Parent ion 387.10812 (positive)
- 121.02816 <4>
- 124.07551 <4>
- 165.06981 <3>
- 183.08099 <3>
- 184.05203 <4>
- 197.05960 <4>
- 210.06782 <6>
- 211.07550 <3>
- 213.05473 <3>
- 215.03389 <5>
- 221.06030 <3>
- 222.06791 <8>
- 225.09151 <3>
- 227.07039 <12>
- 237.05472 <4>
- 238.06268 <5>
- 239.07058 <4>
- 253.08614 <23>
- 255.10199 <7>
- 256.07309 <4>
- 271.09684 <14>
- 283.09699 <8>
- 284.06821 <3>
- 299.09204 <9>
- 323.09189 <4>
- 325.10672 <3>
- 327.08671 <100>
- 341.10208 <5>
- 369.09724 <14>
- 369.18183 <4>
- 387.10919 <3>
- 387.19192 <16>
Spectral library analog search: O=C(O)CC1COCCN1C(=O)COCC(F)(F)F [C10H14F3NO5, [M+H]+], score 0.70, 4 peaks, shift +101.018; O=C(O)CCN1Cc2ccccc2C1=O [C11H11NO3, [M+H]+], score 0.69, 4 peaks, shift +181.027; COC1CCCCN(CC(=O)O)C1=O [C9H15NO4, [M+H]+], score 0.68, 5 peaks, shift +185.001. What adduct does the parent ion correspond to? [M+H]+. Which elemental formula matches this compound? C20H18O8. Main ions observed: 369.09724 C20H17O7+, 327.08671 C18H15O6+, 253.08614 C16H13O3+. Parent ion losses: H2O (water) to 369.09724; C2H4O2 (acetic acid) to 327.08671. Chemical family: Benzene and substituted derivatives / Biphenyls and derivatives. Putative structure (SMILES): COc1cc(C2=CC(=O)OC2CC(=O)O)c(OC)c(O)c1-c1ccc(O)cc1. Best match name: 2-[3-[3-hydroxy-4-(4-hydroxyphenyl)-2,5-dimethoxyphenyl]-5-oxo-2H-furan-2-yl]acetic acid. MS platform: Orbitrap ID-X. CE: NCE 20/30/60 merged.
